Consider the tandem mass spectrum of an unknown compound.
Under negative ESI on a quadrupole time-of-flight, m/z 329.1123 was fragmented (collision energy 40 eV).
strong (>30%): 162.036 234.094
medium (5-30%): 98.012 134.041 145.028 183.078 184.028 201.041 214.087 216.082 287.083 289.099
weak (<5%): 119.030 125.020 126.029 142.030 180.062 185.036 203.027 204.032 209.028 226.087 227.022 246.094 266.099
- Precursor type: [M-H]-
- Elemental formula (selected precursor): C15H16F3N2O3-
- m/z 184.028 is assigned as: C10H4N2O2-
- What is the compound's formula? C15H17F3N2O3
- What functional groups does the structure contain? amide, benzene ring, aryl fluoride
- SMILES: N(CC(N)=O)(C(=O)c1ccc(F)c(C(F)F)c1)C1CCOCC1
